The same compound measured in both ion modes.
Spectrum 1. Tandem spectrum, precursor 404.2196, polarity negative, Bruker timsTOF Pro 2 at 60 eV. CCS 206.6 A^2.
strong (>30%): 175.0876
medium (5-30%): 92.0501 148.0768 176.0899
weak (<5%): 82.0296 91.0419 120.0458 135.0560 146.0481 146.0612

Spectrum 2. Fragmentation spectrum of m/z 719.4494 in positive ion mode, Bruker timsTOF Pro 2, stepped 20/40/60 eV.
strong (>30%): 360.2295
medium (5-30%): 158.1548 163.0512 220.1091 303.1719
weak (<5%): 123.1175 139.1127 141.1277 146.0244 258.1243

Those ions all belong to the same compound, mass 359.2214 from 404.2196 as [M+HCOO]-; 359.2211 from 719.4494 as [2M+H]+.
What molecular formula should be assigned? C20H29N3O3
Main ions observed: from the [M+HCOO]- precursor, 175.0876 C10H11N2O-; 148.0768 C9H10NO-; 135.0560 C7H7N2O-; 92.0501 C6H6N-
Substance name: N-cyclopropyl-3-({[2-(2-methylpropyl)oxan-4-yl]carbamoyl}amino)benzamide
Structure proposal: CC(C)CC1CC(NC(=O)Nc2cccc(C(=O)NC3CC3)c2)CCO1
